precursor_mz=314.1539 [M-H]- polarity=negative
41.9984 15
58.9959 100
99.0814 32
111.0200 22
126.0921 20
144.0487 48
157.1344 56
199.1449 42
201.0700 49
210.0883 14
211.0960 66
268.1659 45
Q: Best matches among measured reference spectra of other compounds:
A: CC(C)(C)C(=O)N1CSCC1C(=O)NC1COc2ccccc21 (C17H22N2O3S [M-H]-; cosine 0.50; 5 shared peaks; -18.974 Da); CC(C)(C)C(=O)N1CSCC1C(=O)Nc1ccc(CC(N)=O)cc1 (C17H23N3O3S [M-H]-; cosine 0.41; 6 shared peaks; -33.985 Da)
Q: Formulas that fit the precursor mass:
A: C17H21F4N (+0.5 ppm), C12H27F2N3S2 (-0.9 ppm), C14H25N3O3S (-1.5 ppm); 16 CHNOPSFCl formulas within 5 ppm
Q: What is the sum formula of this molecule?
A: C14H25N3O3S
Q: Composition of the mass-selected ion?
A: C14H24N3O3S-
Q: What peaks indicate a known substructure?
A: 41.9984 = cyanate
Q: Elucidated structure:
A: CC(=O)NCCCNC(=O)C1CSCN1C(=O)C(C)(C)C
Q: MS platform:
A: Orbitrap ID-X, MSn scans merged into one pseudo-MS2
Q: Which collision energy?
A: NCE 20/30/40/60 merged
